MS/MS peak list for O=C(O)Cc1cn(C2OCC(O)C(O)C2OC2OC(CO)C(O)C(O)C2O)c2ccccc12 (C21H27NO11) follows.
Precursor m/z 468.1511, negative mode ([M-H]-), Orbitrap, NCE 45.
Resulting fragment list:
- dominant, >30%: 130.0659 [C9H8N-] / 71.0135 [C3H3O2-] / 59.0135 [C2H3O2-]
- intermediate, 5-30%: 200.0709 [C12H10NO2-] / 113.0242 [C5H5O3-] / 101.0241 [C4H5O3-] / 89.0241 [C3H5O3-] / 85.0292 [C4H5O2-] / 83.0135 [C4H3O2-] / 73.0292 [C3H5O2-]
- minor, <5%: 262.1080 [C14H16NO4-] / 174.0551 [C10H8NO2-]
